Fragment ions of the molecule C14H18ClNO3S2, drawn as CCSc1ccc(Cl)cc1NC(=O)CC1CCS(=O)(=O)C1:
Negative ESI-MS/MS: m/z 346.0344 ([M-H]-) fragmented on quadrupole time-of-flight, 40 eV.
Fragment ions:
183.9629 = 100, 156.9757 = 78, 157.9830 = 78, 186.0152 = 21, 254.0416 = 9, 63.9622 = 7,
148.9934 = 4, 282.0735 = 4
Collision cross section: 179.0
